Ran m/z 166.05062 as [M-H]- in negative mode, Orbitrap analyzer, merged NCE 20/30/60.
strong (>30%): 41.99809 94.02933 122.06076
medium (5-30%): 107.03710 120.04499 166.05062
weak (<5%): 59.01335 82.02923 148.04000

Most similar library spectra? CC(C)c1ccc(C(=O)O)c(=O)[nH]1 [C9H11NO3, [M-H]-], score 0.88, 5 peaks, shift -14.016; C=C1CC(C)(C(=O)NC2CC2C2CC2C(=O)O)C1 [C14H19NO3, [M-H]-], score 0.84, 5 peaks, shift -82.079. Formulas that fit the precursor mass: C6H11F2NS (-0.8 ppm), C8H9NO3 (-2.1 ppm). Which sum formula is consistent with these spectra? C8H9NO3. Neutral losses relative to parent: CO2 (carbon dioxide) to 122.06076, CH2O2 (formic acid (or H2O + CO)) to 120.04499. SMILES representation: O=C(O)CCc1ccc(=O)[nH]c1.
